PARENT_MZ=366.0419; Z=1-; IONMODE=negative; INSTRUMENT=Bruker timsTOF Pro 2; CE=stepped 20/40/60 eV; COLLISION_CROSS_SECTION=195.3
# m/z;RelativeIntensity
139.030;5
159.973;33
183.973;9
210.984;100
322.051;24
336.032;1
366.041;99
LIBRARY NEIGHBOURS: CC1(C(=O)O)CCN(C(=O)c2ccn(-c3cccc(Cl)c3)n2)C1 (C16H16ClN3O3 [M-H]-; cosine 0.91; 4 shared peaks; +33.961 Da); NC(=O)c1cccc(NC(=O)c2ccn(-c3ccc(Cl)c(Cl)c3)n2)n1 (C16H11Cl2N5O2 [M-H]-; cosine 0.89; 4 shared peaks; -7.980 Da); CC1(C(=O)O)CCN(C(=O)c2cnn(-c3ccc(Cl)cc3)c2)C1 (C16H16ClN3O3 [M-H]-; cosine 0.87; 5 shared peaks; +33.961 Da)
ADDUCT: [M-H]-
NEUTRAL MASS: 367.0490
CANDIDATE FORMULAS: C16H15Cl2N3O3 (+0.4 ppm), C15H11F6NOS (+7.1 ppm), C20H9N5OS (-9.8 ppm); 143 CHNOPSFCl formulas within 10 ppm
FORMULA: C16H15Cl2N3O3
FRAGMENTS: 322.051 C15H14Cl2N3O-, 210.984 C9H5Cl2N2-, 139.030 C9H3N2-
SMILES: Clc1cc(-n2ccc(C(=O)N3CCC(C)(C(=O)O)C3)n2)ccc1Cl
